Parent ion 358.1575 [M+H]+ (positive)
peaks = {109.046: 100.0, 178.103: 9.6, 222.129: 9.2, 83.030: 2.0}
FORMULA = C19H20FN3O3
RDBE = 11
SMILES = Fc1ccc(CN(Cc2nc(-c3ccoc3)no2)C2CCOCC2)cc1
INSTRUMENT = Bruker timsTOF Pro 2
COLLISION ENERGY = 40 eV
CCS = 184.8
